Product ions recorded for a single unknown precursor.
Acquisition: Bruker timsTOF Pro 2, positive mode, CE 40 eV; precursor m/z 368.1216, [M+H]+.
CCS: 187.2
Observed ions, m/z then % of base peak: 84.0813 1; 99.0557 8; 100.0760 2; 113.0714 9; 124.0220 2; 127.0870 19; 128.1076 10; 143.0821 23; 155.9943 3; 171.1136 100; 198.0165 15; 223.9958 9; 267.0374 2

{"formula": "C15H21N5O2S2", "smiles": "Cc1ccsc1-c1nsc(NC(=O)NCCN2CCCOCC2)n1"}
